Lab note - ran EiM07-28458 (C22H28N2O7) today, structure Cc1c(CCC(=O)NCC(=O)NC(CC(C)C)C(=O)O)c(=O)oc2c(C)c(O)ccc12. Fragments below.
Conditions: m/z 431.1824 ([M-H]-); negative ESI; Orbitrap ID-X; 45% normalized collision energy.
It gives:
- intense [> 30 %]: 130.086; 143.118; 189.054; 217.085; 256.096
- moderate [5–30 %]: 201.054; 212.106; 237.123
